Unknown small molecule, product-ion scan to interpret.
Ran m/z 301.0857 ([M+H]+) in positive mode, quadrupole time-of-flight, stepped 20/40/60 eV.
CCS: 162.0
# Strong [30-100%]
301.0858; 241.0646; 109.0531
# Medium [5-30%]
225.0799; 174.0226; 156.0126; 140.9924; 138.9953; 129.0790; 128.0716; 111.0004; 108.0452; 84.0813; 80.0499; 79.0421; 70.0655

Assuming [M+H]+, subtracting the adduct gives 301.0857 - 1.0073 = 300.0784 Da for the neutral.
Formula: C12H16N2O5S, +1.4 ppm, RDBE 6 (one of 59 candidates at 10 ppm).
Identify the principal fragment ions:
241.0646 C10H13N2O3S+, loss of acetic acid (C2H4O2)
174.0226 C6H8NO3S+, loss of C6H9NO2
138.9953 C5H3N2OS+, loss of C7H14O4
129.0790 C6H11NO2+, loss of C6H6NO3S
128.0716 C6H10NO2+, loss of C6H7NO3S
109.0531 C6H7NO+, loss of C6H10NO4S
108.0452 C6H6NO+, loss of C6H11NO4S
For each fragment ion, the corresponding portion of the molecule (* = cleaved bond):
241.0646 *CN(C1CC1)S(=O)(=O)c1cncc(OC)c1
174.0226 *S(=O)(=O)c1cncc(OC)c1
129.0790 *N(CCC(=O)O)C1CC1
128.0716 *N(CCC(=O)O)C1CC1
Annotation: COc1cncc(S(=O)(=O)N(CCC(=O)O)C2CC2)c1, C12H16N2O5S
